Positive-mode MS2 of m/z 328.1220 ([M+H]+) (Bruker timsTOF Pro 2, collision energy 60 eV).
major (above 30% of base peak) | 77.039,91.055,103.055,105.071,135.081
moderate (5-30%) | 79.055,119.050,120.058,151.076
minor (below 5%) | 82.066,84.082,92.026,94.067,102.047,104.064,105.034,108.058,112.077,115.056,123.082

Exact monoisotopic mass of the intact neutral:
327.1140
How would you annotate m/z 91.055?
C7H7+
Which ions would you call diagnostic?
84.082 = tetrahydropyridinium (piperidine type); 77.039 = phenyl
Deduce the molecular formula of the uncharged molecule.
C15H21NO5S
Rings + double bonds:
6
Structure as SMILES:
COc1cc(C)c(S(=O)(=O)N2CCC(C(=O)O)CC2)cc1C
